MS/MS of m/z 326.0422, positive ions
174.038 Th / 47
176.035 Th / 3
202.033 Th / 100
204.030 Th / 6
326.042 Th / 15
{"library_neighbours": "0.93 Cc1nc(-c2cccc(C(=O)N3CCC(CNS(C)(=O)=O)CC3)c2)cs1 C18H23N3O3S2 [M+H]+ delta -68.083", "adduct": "[M+H]+", "candidate_formulas": "C13H12NO7P (-0.7 ppm), C16H11N3OS2 (+1.8 ppm), C10H9Cl2N9 (-2.7 ppm), C15H13ClFNO2S (+3.0 ppm), C11H11F3NO5P (+6.9 ppm); 90 CHNOPSFCl formulas within 10 ppm", "formula": "C16H11N3OS2", "fragments": "174.038 C10H8NS+", "smiles": "c1(-c2cccs2)noc(CSc2ccc3ccccc3n2)n1", "instrument": "Bruker timsTOF Pro 2", "collision_energy": "20 eV", "ccs": "168.2"}
